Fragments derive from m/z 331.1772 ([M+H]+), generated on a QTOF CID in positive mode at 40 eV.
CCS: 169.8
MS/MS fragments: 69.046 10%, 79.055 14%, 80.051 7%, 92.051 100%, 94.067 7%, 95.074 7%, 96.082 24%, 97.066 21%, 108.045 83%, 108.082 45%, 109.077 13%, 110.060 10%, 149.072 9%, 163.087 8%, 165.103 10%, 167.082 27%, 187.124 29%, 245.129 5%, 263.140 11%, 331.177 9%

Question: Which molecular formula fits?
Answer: C17H22N4O3
Question: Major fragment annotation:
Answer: 187.124 C12H15N2+; 167.082 C8H11N2O2+; 108.082 C7H10N+; 108.045 C6H6NO+; 97.066 C6H9O+; 96.082 C6H10N+; 92.051 C6H6N+; 79.055 C6H7+
Question: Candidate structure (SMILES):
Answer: O=C(COCc1ccncc1)NC1CC(Cn2ccnc2)CC1O
Question: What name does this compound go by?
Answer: rac-N-[(1R,2R)-2-hydroxy-4-[(1H-imidazol-1-yl)methyl]cyclopentyl]-2-[(pyridin-4-yl)methoxy]acetamide
